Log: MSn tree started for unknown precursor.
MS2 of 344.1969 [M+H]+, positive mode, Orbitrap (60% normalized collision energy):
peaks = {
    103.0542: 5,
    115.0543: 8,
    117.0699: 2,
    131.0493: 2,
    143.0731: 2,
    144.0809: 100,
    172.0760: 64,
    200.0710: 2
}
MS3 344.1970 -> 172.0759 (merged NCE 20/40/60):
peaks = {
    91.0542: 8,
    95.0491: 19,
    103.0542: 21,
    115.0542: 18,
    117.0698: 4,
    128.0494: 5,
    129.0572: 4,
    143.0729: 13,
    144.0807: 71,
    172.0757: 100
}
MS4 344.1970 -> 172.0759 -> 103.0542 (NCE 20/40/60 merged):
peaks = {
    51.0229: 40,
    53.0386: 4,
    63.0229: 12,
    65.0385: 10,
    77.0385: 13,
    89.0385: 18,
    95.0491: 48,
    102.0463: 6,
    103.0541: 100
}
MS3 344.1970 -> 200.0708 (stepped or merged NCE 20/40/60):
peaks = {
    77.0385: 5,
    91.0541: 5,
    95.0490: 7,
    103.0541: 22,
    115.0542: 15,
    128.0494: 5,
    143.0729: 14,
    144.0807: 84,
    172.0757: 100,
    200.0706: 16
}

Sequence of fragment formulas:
C19H26N3O3+ -(C8H16N2O2)-> C11H10NO+
C19H26N3O3+ -(C7H16N2O)-> C12H10NO2+
State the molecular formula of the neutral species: C19H25N3O3. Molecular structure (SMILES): C1CN(CC(C)O)CCN1C(=O)c1c(C)c(=O)n(C)c2ccccc12.
